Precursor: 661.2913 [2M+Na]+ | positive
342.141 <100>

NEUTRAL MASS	319.1508
FORMULA	C14H20F3N3O2
RDBE	5
INSTRUMENT	Bruker timsTOF Pro 2
COLLISION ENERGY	40 eV
CCS	237.5
